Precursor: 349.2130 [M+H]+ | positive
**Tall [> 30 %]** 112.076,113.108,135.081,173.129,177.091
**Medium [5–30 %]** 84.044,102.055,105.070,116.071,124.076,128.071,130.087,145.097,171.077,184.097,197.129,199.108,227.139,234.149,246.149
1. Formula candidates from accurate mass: C19H34ClFS (+1.0 ppm), C19H28N2O4 (+2.3 ppm), C19H28F4O (-5.5 ppm), C19H31ClF2O (+7.4 ppm), C15H30FN4O2P (-9.5 ppm); 30 CHNOPSFCl formulas within 10 ppm
2. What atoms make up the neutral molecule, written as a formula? C19H28N2O4
3. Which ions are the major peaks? 177.091 C11H13O2+; 173.129 C8H17N2O2+; 135.081 C9H11O+; 130.087 C6H12NO2+; 116.071 C5H10NO2+; 113.108 C6H13N2+; 112.076 C6H10NO+; 105.070 C8H9+
4. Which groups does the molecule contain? ester, amide, methoxy, tertiary amine, benzene ring
5. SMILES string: N1(C(=O)CCOc2cccc(C)c2C)CCCN(CC(=O)OC)CC1
6. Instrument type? Bruker timsTOF Pro 2
7. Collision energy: 40 eV
8. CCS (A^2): 174.6
